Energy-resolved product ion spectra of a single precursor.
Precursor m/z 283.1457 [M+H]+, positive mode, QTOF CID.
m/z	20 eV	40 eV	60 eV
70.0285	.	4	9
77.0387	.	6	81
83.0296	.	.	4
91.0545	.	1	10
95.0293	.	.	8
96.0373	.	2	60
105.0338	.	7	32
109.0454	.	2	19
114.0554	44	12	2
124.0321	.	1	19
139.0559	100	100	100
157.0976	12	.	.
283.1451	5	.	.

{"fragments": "157.0976 C7H13N2O2+, 139.0559 C8H8FO+, 124.0321 C7H5FO+, 114.0554 C5H8NO2+, 109.0454 C7H6F+, 105.0338 C7H5O+, 96.0373 C6H5F+, 91.0545 C7H7+", "formula": "C14H19FN2O3", "smiles": "COc1ccc(CN(C)C(=O)N2CCOCC2)cc1F", "name": "N-[(3-fluoro-4-methoxyphenyl)methyl]-N-methylmorpholine-4-carboxamide"}
